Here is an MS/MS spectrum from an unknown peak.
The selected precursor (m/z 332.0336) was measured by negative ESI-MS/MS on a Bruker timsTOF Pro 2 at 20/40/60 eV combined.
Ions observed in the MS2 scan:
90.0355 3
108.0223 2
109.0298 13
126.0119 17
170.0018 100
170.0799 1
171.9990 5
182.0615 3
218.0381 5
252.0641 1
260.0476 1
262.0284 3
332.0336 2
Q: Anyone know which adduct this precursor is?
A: [M-H]-
Q: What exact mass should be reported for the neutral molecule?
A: 333.0404
Q: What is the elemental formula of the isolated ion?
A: C16H11ClNO5-
Q: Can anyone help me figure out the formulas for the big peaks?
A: 170.0018 C7H5ClNO2-; 126.0119 C6H5ClN-; 109.0298 C6H5O2-
Q: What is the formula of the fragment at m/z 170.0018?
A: C7H5ClNO2-
Q: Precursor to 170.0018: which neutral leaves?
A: C9H6O3
Q: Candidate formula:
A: C16H12ClNO5
Q: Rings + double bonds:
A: 11
Q: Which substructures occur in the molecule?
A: carboxylic acid; amide; benzene ring; aryl chloride
Q: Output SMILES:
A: O=C(O)c1cc(Cl)cc(NC(=O)C2COc3ccccc3O2)c1
